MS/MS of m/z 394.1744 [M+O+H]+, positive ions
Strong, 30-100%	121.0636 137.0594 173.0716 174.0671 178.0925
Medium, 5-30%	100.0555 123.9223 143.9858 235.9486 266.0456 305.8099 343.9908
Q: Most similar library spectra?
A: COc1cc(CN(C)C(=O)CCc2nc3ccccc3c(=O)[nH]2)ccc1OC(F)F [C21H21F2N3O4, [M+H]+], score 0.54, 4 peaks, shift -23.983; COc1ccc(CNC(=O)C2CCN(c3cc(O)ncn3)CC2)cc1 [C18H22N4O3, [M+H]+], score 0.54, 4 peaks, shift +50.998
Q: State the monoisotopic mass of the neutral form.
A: 377.1739
Q: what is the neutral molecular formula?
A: C22H23N3O3
Q: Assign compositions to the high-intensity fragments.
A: 137.0594 C8H9O2+, 121.0636 C8H9O+
Q: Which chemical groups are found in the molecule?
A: amide, methoxy, benzene ring, imidazole
Q: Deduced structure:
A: COc1ccc(OC)c(C2CC2C(=O)NCc2ncc(-c3ccccc3)[nH]2)c1
Q: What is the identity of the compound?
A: 2-(2,5-dimethoxyphenyl)-N-[(5-phenyl-1H-imidazol-2-yl)methyl]cyclopropane-1-carboxamide
Q: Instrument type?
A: Bruker timsTOF Pro 2
Q: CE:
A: stepped 20/40/60 eV
Q: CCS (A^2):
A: 202.2
